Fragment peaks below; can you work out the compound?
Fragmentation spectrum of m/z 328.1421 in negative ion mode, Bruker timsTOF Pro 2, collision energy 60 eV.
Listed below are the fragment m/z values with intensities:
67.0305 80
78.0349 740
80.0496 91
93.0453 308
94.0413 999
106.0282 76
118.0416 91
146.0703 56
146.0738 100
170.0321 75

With [M-H]- as the ion type, we get M = 328.1421 + 1.0073 = 329.1494.
41 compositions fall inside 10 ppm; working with C16H19N5O3 (+1.8 ppm; RDBE 10).
How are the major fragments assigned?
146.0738 C8H8N3-, loss of C8H10N2O3
118.0416 C6H4N3-, loss of C10H14N2O3
106.0282 C6H4NO-, loss of C10H14N4O2
94.0413 C4H4N3-, loss of C12H14N2O3
93.0453 C5H5N2-, loss of C11H13N3O3
80.0496 C5H6N-, loss of C11H12N4O3
78.0349 C5H4N-, loss of C11H14N4O3
Fragment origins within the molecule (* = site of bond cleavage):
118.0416 *CC(*)Nc1ccncn1
106.0282 *c1cccnc1OC
94.0413 *Nc1ccncn1
80.0496 *c1cccnc1*
Structure: COc1ncccc1C(=O)NC1CCOCC1Nc1ccncn1 (C16H19N5O3).
